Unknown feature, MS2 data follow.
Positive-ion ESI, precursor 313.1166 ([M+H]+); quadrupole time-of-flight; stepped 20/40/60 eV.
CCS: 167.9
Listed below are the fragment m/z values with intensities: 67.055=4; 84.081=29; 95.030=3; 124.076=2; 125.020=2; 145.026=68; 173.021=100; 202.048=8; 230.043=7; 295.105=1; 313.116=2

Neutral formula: C15H15F3N2O2
SMILES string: O=C(NCC(=O)N1CC2(CC2)C1)c1ccccc1C(F)(F)F
